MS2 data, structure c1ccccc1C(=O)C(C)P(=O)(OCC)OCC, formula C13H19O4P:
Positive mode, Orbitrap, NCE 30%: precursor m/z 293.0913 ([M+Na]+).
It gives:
ProductMz,RelativeIntensity,label
55.054,0.03,
148.997,0.02,
157.062,0.03,C9H10NaO+
172.988,0.02,
219.018,0.14,C9H9NaO3P+
233.069,0.29,
265.059,0.16,C11H15NaO4P+
293.091,1.00,C13H19NaO4P+
